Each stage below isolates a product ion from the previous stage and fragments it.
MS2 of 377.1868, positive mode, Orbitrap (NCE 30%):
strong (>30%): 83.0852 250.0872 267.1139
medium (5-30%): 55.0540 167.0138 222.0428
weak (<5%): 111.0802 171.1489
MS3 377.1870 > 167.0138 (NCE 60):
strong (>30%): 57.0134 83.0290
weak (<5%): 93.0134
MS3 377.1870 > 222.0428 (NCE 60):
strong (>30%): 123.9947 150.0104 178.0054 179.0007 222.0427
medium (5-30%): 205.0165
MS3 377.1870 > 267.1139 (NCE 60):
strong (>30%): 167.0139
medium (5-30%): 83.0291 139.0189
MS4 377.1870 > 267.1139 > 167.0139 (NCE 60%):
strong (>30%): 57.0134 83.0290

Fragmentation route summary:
C20H26FN2O4+ -(C12H22N2O)-> C8H4FO3+
C20H26FN2O4+ -(C7H10O)-> C13H16FN2O3+ -(C5H12N2)-> C8H4FO3+
{"adduct": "[M+H]+", "formula": "C20H25FN2O4", "smiles": "O=C(O)c1ccc(C(=O)N2CCC(NC(=O)C3CCCCC3)CC2)c(F)c1"}
